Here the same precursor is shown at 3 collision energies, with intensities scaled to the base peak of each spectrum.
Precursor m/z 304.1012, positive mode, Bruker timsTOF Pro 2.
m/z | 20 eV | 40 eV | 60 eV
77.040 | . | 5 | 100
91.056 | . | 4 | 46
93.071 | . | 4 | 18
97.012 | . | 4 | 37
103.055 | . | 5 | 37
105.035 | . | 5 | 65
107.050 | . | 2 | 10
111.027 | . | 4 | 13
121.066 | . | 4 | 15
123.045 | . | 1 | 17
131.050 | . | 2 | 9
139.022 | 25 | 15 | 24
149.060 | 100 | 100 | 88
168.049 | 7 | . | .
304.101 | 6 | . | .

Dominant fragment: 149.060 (C9H9O2+) at low energy, 77.040 (C6H5+) at high energy.
Q: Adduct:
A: [M+H]+
Q: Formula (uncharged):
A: C16H17NO3S
Q: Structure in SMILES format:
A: N(Cc1cccc2c1OCCO2)C(=O)CCc1ccsc1
